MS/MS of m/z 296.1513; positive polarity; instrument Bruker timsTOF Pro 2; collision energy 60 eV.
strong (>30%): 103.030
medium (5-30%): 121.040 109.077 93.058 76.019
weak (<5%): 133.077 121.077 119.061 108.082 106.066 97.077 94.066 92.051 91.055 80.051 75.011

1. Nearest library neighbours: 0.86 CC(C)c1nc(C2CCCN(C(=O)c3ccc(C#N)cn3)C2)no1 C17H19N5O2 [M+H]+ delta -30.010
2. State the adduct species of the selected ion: [M+H]+
3. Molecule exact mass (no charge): 295.1433
4. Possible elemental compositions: C13H18FN5O2 (-1.5 ppm), C16H17N5O (+2.4 ppm), C14H22N3O2P (-3.2 ppm), C13H23F2NO2S (+7.7 ppm), C10H22ClN5O3 (+9.8 ppm); 21 CHNOPSFCl formulas within 10 ppm
5. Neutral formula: C16H17N5O
6. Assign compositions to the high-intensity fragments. 121.040 C6H5N2O+, 109.077 C6H9N2+, 103.030 C6H3N2+, 93.058 C6H7N+, 76.019 C5H2N+
7. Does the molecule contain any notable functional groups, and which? amide, nitrile, pyridine, pyrrolidine, pyrazole
8. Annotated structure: Cc1[nH]nc(C)c1C1CCCN1C(=O)c1ccc(C#N)cn1
